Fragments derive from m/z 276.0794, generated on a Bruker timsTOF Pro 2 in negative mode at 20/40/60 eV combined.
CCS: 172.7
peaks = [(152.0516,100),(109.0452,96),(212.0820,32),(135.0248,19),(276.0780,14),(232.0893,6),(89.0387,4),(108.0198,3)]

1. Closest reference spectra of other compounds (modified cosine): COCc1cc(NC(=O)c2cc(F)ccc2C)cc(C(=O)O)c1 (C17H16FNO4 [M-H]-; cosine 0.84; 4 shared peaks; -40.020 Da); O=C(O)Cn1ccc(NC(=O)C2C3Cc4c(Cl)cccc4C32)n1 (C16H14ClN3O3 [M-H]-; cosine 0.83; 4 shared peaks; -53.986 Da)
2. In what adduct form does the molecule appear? [M-H]-
3. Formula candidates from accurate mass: C6H18ClFN5O2P (-1.4 ppm), C13H12FN3O3 (+1.5 ppm), C7H14F3N3O5 (-6.8 ppm); 33 CHNOPSFCl formulas within 10 ppm
4. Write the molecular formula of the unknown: C13H12FN3O3
5. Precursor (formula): C13H11FN3O3-
6. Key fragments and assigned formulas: 212.0820 C12H10N3O-; 152.0516 C8H7FNO-; 109.0452 C7H6F-
7. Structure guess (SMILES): O=C(O)Cn1ccc(NC(=O)Cc2cccc(F)c2)n1
